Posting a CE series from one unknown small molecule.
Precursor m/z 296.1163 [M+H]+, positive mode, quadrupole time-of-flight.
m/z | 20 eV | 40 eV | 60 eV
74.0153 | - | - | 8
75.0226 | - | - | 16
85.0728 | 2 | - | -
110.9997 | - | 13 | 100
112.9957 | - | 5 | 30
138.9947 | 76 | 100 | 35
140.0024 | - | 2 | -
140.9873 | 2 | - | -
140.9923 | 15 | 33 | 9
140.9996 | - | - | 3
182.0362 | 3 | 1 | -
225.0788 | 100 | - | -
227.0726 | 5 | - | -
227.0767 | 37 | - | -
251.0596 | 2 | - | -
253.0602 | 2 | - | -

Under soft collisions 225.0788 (C11H14ClN2O+) leads; under hard collisions 110.9997 (C6H4Cl+) leads.
Fragments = 225.0788 C11H14ClN2O+; 138.9947 C7H4ClO+; 110.9997 C6H4Cl+; 75.0226 C6H3+
Formula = C14H18ClN3O2
Smiles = CCNC(=O)N1CCN(C(=O)c2ccccc2Cl)CC1
